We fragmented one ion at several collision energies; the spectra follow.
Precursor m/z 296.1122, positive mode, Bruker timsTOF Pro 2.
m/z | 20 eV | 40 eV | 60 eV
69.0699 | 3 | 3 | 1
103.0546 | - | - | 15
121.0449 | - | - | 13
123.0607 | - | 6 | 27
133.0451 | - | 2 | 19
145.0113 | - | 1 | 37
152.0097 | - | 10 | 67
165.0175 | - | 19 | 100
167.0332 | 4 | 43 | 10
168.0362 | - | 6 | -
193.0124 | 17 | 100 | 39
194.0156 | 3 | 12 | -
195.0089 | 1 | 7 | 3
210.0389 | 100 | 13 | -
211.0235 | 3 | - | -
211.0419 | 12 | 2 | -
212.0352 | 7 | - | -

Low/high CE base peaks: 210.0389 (C10H9FNOS+) / 165.0175 (C9H6FS+).
- Which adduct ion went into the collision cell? [M+H]+
- Propose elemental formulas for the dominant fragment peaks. 210.0389 C10H9FNOS+, 193.0124 C10H6FOS+, 167.0332 C9H8FS+, 165.0175 C9H6FS+, 152.0097 C8H5FS+
- Formula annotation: C15H18FNO2S
- What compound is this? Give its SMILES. Cc1c(C(=O)NC(C)(C)CCO)sc2cccc(F)c12
- Name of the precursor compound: 4-fluoro-N-(4-hydroxy-2-methylbutan-2-yl)-3-methyl-1-benzothiophene-2-carboxamide
